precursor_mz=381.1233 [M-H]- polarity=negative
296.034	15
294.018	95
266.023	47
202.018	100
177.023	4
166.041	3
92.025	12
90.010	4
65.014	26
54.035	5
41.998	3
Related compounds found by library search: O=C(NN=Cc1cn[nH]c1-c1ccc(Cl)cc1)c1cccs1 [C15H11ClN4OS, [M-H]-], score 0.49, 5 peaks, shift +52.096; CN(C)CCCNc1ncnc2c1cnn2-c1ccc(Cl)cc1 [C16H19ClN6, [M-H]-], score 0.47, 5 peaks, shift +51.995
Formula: C19H19ClN6O
Q: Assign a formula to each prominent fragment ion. 296.034 C14H7ClN5O-; 294.018 C14H5ClN5O-; 266.023 C13H5ClN5-; 177.023 C9H6ClN2-; 92.025 C4H2N3-; 90.010 C4N3-
In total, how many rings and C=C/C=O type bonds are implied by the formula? 13
Structural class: Organoheterocyclic compounds / Isoquinolines and derivatives
Proposed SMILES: CC(CN(C)C)Oc1nc(Nc2cc3cccc(Cl)c3cn2)cnc1C#N
Instrument: Orbitrap ID-X
Collision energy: 60% (normalized)
